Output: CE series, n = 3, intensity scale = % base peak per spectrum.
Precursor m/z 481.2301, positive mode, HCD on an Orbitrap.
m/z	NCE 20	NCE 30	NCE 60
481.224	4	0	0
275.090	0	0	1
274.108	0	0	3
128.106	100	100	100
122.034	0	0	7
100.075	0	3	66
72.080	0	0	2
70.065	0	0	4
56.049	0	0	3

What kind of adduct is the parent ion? [M+H]+. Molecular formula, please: C23H28N8O4. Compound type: Organoheterocyclic compounds > Diazanaphthalenes > Benzodiazines. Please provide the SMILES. n12c(c3ccc(OCCCN4CCOCC4)c(OC)c3nc1=NC(=O)c1cnc(N)nc1)NCC2. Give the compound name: Copanlisib.
